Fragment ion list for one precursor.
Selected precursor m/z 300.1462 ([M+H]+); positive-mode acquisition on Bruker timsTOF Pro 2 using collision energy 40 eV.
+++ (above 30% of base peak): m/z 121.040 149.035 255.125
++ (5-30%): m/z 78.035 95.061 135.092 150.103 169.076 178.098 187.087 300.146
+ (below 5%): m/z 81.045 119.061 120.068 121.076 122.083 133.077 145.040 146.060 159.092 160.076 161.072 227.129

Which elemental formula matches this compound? C15H17N5O2
Proposed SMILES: NC(=O)c1ccc(C(=O)N2CCCC(c3ncc[nH]3)C2)cn1
